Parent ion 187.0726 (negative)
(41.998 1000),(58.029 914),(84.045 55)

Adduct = [M-H]-
Candidate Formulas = C7H12N2O4 (+0.9 ppm)
Formula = C7H12N2O4
Neutral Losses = C5H7NO3 (pyroglutamic acid) to 58.029
Np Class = Amino acids and Peptides / Small peptides
Groups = carboxylic acid; amide
Smiles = CC(=O)NC(CCC(N)=O)C(=O)O
Name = N-Acetyl-L-glutamine
Reported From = Caenorhabditis elegans
Instrument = Orbitrap ID-X
Collision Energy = NCE 60%
